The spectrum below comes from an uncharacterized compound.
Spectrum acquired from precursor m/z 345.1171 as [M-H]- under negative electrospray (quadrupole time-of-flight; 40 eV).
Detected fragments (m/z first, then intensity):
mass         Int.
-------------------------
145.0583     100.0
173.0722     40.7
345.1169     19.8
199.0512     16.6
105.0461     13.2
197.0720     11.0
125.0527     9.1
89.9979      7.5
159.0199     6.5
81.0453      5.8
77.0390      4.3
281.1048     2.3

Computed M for [M-H]-: 345.1171 + 1.0073 = 346.1244
Mass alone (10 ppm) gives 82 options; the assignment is C17H16F2N4O2, error +0.7 ppm, RDBE 11.
Here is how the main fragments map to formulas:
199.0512 C11H7N2O2-, loss of C6H8F2N2
173.0722 C10H9N2O-, loss of C7H6F2N2O
145.0583 C6H7F2N2-, loss of C11H8N2O2
105.0461 C6H5N2-, loss of C11H10F2N2O2
89.9979 C5NO-, loss of C12H15F2N3O
Product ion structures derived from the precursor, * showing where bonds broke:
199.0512 *C(=O)Nc1ccc2nc(C3CC3)oc2c1
173.0722 *Nc1ccc2nc(C3CC3)oc2c1
145.0583 *c1cn(CC(F)F)nc1C
Taken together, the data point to C1(c2nc3ccc(NC(=O)c4cn(CC(F)F)nc4C)cc3o2)CC1 (C17H16F2N4O2).
